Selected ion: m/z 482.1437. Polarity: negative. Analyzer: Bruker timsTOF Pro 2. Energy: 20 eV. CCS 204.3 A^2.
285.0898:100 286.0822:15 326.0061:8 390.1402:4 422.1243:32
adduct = [M+HCOO]-
candidate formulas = C13H25F2N3O11 (-0.5 ppm), C17H20FN7O6 (-0.9 ppm), C20H27N3O4S2 (+2.7 ppm), C19H30F2NO2PS2 (+7.2 ppm); 200 CHNOPSFCl formulas within 10 ppm
formula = C20H27N3O4S2
fragments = 422.1243 C19H24N3O4S2-, 285.0898 C12H17N2O4S-
rdbe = 9
smiles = CCC(=O)NCc1cc(S(=O)(=O)N(C)C2CCCc3nc(C)sc32)ccc1OC
name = N-({2-methoxy-5-[methyl(2-methyl-4,5,6,7-tetrahydro-1,3-benzothiazol-7-yl)sulfamoyl]phenyl}methyl)propanamide
